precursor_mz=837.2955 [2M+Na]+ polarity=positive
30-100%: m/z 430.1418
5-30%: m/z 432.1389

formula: C19H25N3O5S
instrument: Bruker timsTOF Pro 2
collision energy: 20 eV
ccs: 272.5
